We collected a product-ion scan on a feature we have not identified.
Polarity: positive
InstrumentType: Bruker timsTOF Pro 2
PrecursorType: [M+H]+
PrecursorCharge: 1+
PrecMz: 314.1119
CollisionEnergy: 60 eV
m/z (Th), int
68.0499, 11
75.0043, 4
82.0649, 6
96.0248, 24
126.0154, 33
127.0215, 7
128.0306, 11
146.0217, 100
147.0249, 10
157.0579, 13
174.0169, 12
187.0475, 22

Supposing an [M+H]+ ion, M works out to 314.1119 - 1.0073 = 313.1046 Da.
Exam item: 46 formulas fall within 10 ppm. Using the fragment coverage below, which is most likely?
C7H14F3N9S +0.4 ppm, 91%
C10H24N3O2PS2 -0.4 ppm, 94%
C15H18F2NO2P +1.0 ppm, 95%
C14H14F3N3O2 +2.6 ppm, 100%
The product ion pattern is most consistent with C14H14F3N3O2 (mass error +2.6 ppm, RDBE 8).
Annotated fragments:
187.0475 C8H6F3N2+, loss of C6H9NO2
174.0169 C7H3F3NO+, loss of C7H12N2O
146.0217 C6H3F3N+, loss of C8H12N2O2
128.0306 C6H4F2N+, loss of C8H11FN2O2
126.0154 C6H2F2N+, loss of C8H13FN2O2
82.0649 C5H8N+, loss of C9H7F3N2O2
68.0499 C4H6N+, loss of C10H9F3N2O2
Substructures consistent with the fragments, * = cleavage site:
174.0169 *C(=O)c1ccc(C(F)(F)F)nc1
146.0217 *c1ccc(C(F)(F)F)nc1
Taken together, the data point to Cc1noc(C)c1CN(C)C(=O)c1ccc(C(F)(F)F)nc1 (C14H14F3N3O2).
